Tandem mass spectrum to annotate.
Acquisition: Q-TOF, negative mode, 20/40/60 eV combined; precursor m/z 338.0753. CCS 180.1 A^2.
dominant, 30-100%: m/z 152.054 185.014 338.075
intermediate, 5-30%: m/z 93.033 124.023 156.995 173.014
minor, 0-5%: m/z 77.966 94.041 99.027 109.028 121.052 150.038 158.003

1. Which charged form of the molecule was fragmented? [M-H]-
2. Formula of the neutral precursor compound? C13H17N5O2S2
3. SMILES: Nc1ncc(S(=O)(=O)NCCc2nc3c(s2)CCCC3)cn1
4. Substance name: 2-amino-N-[2-(4,5,6,7-tetrahydro-1,3-benzothiazol-2-yl)ethyl]pyrimidine-5-sulfonamide
